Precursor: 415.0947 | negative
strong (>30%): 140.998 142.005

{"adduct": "[M+Cl]-", "candidate_formulas": "C17H21ClN4O4 (+0.4 ppm), C21H15F3N4 (+1.1 ppm), C10H27Cl2N6O3P (-1.7 ppm), C11H22F2N2O10 (+2.8 ppm), C20H19F3O4 (+4.6 ppm); 69 CHNOPSFCl formulas within 5 ppm", "formula": "C17H21ClN4O4", "smiles": "COc1ccc(Cl)cc1NC(=O)CN1CCC2(CC1)NC(=O)N(C)C2=O", "instrument": "Orbitrap ID-X", "collision_energy": "60% (normalized)"}
